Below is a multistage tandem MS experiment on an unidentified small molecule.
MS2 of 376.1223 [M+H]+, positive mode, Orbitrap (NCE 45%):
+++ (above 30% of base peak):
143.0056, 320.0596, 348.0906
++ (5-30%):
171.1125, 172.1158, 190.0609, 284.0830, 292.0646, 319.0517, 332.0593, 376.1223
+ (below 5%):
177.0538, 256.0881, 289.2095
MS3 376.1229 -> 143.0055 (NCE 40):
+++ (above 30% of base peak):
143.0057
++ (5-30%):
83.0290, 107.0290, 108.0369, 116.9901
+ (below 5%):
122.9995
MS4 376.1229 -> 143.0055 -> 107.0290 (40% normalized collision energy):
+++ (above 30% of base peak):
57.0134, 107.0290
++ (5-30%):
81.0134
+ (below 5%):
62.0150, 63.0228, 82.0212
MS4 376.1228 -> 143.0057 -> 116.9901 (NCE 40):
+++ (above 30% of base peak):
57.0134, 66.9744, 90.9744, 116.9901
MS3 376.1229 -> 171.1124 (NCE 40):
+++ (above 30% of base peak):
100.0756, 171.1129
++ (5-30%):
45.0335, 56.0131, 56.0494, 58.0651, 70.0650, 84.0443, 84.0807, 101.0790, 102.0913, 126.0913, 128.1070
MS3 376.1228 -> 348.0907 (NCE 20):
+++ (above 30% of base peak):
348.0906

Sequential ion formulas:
C19H20ClFN3O2+ -(C12H15N3O2)-> C7H5ClF+ -(ClH)-> C7H4F+
C19H20ClFN3O2+ -(C12H15N3O2)-> C7H5ClF+ -(C2H2)-> C5H3ClF+
C19H20ClFN3O2+ -(C2H4)-> C17H16ClFN3O2+
1. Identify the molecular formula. C19H19ClFN3O2
2. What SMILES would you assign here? O(CC)c1cc2ncnc(NCc3c(F)cccc3Cl)c2cc1OCC
